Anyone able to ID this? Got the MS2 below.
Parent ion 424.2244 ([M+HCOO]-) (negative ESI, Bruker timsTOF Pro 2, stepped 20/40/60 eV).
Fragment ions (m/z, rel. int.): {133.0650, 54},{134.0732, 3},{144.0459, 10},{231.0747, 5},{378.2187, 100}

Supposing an [M+HCOO]- ion, M works out to 424.2244 - 44.9982 = 379.2262 Da.
Of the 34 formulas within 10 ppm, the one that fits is C23H29N3O2 (+0.6 ppm, RDBE 11).
The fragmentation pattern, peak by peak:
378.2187 C23H28N3O2-, loss of formic acid from the adduct (CH2O2)
144.0459 C9H6NO-, loss of C15H24N2O3
133.0650 C9H9O-, loss of C15H21N3O3
Explained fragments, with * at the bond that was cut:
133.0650 *C1COc2ccccc2C1
The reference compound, C1(C(=O)NCC(C)N2CCN(c3ccccc3)CC2)COc2ccccc2C1, has the formula C23H29N3O2.
